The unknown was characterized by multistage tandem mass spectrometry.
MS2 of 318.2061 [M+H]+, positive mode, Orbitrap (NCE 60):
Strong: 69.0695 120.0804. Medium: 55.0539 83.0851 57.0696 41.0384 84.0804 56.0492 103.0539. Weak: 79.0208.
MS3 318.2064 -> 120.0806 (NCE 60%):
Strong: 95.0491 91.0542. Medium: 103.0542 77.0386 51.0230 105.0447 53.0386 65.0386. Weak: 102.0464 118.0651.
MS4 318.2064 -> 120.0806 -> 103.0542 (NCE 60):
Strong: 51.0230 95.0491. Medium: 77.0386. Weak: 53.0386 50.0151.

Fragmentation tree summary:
C19H28NO3+ -(C11H18O3)-> C8H10N+ -(H3N)-> C8H7+
1. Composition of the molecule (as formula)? C19H27NO3
2. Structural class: Amino acids, peptides, and analogues
3. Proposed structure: CC(C)C1CCC(C(=O)NC(Cc2ccccc2)C(=O)O)CC1
4. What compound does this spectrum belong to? nateglinide
